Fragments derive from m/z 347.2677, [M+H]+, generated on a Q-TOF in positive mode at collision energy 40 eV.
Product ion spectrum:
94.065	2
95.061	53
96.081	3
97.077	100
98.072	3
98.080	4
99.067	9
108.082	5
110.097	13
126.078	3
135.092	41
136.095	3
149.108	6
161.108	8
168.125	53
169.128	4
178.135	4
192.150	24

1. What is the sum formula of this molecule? C17H30N8
2. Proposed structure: CC(C)n1nnnc1CN(C)CC1CCCN(C)C1c1cnn(C)c1
